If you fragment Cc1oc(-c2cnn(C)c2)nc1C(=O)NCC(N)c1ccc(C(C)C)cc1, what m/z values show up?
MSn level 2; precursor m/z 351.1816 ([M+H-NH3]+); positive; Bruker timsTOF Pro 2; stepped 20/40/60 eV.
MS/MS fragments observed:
m/z|Relative intensity
93.046|0.07
120.056|0.49
148.052|0.22
162.068|0.22
190.062|1.00
191.059|0.03
208.071|0.05
308.175|0.03
351.183|0.49
